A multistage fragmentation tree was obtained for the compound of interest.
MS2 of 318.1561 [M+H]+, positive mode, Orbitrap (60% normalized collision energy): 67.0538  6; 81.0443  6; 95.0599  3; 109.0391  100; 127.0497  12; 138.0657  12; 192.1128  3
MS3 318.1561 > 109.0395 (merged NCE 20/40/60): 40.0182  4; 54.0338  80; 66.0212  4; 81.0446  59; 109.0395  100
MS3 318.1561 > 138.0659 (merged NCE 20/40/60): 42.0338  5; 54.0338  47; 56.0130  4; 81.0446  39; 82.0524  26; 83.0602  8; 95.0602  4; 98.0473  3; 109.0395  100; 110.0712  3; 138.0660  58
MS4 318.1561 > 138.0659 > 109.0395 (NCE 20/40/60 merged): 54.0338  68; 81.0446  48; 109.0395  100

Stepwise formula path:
C15H20N5O3+ -(C10H15N3O2)-> C5H5N2O+
C15H20N5O3+ -(C9H12N2O2)-> C6H8N3O+ -(CH3N)-> C5H5N2O+
{"formula": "C15H19N5O3", "smiles": "n1cc(C(=O)N2CCC(Oc3ncc(OC)cn3)CC2)n(C)c1", "name": "5-methoxy-2-{[1-(1-methyl-1H-imidazole-5-carbonyl)piperidin-4-yl]oxy}pyrimidine"}
